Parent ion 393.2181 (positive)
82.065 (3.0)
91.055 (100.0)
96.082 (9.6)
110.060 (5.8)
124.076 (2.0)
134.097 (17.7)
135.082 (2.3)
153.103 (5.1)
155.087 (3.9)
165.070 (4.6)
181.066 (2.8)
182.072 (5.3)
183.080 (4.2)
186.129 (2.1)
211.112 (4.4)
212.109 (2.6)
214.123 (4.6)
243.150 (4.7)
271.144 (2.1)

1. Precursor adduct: [M+H]+
2. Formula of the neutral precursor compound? C24H28N2O3
3. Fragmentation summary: 243.150 C15H19N2O+, 214.123 C14H16NO+, 182.072 C13H10O+, 153.103 C8H13N2O+, 134.097 C9H12N+, 110.060 C6H8NO+, 96.082 C6H10N+, 91.055 C7H7+
4. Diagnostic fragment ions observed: 91.055 = benzyl/tropylium
5. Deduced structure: CCc1ccccc1OC(C(=O)N1CCCC2(CNC(=O)C2)C1)c1ccccc1
6. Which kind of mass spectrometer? Bruker timsTOF Pro 2
7. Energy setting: 60 eV
8. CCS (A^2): 196.5
